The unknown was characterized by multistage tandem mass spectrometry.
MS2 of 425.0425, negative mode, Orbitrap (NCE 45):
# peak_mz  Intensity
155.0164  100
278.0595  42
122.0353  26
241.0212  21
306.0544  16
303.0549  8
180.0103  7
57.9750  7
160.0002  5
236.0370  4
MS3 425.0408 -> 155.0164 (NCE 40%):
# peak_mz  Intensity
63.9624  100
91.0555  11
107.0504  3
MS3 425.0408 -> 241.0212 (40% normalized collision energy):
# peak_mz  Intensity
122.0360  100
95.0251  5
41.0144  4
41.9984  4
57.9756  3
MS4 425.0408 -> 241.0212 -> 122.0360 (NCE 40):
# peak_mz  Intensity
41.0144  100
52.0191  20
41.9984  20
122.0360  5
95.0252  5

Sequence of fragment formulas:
C16H17N4O4S3- -(C9H10N4O2S2)-> C7H7O2S-
C16H17N4O4S3- -(C8H8O3S)-> C8H9N4OS2-
ADDUCT	[M-H]-
FORMULA	C16H18N4O4S3
SMILES	CCSc1nnc(NC(=O)C2CCC(=O)N2S(=O)(=O)c2ccc(C)cc2)s1
NAME	N-[5-(ETHYLSULFANYL)-1,3,4-THIADIAZOL-2-YL]-1-(4-METHYLBENZENESULFONYL)-5-OXOPYRROLIDINE-2-CARBOXAMIDE
